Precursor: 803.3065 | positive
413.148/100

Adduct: [2M+Na]+
Formula: C23H22N2O4
Precursor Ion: C46H44N4NaO8+
Fragments: 413.148 C23H22N2NaO4+
Instrument: Bruker timsTOF Pro 2
Collision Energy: stepped 20/40/60 eV
Ccs: 281.5
